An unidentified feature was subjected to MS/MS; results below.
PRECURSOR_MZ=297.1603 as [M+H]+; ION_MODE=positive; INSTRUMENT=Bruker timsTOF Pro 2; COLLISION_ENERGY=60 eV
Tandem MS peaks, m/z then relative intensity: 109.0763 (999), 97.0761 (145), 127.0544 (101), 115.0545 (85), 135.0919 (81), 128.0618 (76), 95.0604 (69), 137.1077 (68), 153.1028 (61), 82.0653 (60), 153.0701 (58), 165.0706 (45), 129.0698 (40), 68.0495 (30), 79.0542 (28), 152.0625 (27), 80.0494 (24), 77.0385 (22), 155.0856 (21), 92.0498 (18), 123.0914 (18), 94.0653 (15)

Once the [M+H]+ adduct is accounted for, M = 297.1603 - 1.0073 = 296.1530 Da.
Q: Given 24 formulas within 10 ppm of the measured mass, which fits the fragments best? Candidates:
C11H20N8S -0.5 ppm, 85%
C9H22FN6O2P +1.5 ppm, 85%
C18H20N2O2 +1.8 ppm, 95%
C8H18F2N8O2 +3.2 ppm, 91%
C11H17FN8O +7.1 ppm, 94%
Fragment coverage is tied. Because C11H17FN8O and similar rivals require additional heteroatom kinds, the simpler C18H20N2O2 is chosen (+1.8 ppm; RDBE 10).
Annotated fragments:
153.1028 C8H13N2O+, loss of C10H8O
137.1077 C8H13N2+, loss of C10H8O2
135.0919 C8H11N2+, loss of C10H10O2
128.0618 C10H8+, loss of C8H13N2O2
127.0544 C10H7+, loss of C8H14N2O2
115.0545 C9H7+, loss of C9H14N2O2
109.0763 C6H9N2+, loss of C12H12O2
97.0761 C5H9N2+, loss of C13H12O2
95.0604 C5H7N2+, loss of C13H14O2
Each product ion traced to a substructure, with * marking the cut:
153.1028 *CC(O)Cn1nc(C)cc1C
137.1077 *CC(*)Cn1nc(C)cc1C
135.0919 *CC(*)Cn1nc(C)cc1C
128.0618 *c1cccc2ccccc12
Confirmed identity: 1-(3,5-dimethyl-1H-pyrazol-1-yl)-3-(naphthalen-1-yloxy)propan-2-ol, C18H20N2O2, Cc1cc(C)n(CC(O)COc2cccc3ccccc23)n1
Stereo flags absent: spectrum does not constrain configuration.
